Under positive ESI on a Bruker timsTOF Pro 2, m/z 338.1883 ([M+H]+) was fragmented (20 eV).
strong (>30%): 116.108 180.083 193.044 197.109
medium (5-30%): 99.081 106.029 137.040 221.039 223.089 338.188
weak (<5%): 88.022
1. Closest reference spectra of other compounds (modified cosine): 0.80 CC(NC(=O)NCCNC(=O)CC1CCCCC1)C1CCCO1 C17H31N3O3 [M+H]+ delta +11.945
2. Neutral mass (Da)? 337.1802
3. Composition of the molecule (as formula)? C17H24FN3O3
4. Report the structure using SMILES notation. Cc1ccc(C(=O)NCCNC(=O)NC(C)C2CCCO2)cc1F
